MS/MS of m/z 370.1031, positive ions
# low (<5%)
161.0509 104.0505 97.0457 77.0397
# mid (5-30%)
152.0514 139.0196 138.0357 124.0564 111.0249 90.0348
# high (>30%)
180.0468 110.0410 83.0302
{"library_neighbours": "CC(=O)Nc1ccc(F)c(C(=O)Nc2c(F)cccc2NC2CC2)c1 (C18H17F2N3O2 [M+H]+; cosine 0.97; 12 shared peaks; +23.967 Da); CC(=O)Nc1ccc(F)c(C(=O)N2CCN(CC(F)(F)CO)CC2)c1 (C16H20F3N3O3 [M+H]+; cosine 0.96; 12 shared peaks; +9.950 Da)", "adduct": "[M+H]+", "neutral_mass": "369.0947", "formula": "C19H16FN3O2S", "fragments": "152.0514 C8H7FNO+, 138.0357 C7H5FNO+, 124.0564 C7H7FN+, 110.0410 C6H5FN+", "smiles": "C(=O)(c1cc(NC(C)=O)ccc1F)N(c1ccccc1)c1nc(C)cs1", "instrument": "Bruker timsTOF Pro 2", "collision_energy": "60 eV"}
